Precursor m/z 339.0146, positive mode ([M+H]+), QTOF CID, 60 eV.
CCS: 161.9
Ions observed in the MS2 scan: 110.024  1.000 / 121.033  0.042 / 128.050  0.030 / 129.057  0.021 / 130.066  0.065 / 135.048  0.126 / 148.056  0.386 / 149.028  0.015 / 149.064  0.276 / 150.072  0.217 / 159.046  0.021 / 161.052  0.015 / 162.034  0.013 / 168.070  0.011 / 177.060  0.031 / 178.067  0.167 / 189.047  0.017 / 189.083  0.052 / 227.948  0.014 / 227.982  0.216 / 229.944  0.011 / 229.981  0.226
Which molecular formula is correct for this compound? C14H12BrFN2O2. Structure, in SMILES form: Cc1cc(C(=O)N2CCCc3cc(Br)cc(F)c32)no1.
